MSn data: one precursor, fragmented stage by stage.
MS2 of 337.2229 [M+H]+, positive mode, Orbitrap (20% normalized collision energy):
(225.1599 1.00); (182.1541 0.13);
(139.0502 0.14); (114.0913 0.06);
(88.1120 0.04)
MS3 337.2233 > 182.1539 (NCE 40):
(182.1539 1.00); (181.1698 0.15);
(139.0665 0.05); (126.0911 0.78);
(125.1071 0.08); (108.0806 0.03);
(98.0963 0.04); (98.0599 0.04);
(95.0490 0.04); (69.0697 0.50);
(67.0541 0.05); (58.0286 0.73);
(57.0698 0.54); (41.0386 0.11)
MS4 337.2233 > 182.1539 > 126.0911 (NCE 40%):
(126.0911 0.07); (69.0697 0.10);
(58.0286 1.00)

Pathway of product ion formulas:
C17H29N4O3+ -(C6H9N3O2)-> C11H20NO+ -(C4H8)-> C7H12NO+
Q: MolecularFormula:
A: C17H28N4O3
Q: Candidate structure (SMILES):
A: CCCCN(C)C(=O)C1CCN(C(=O)c2cn(C)c(=O)n2C)CC1
